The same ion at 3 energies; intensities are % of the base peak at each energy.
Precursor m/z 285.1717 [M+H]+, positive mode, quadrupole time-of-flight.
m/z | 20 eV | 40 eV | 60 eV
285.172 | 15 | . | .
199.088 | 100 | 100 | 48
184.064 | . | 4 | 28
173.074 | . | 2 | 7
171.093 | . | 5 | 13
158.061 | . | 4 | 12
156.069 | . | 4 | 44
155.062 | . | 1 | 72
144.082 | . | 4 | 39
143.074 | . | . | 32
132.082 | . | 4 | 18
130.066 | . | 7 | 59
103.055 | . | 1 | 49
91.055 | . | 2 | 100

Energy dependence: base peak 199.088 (C12H11N2O+) at low CE -> 91.055 (C7H7+) at high CE.
Formula	C16H20N4O
Smiles	Cc1ccccc1-n1ncc(C(=O)N2CCC(N)C2)c1C
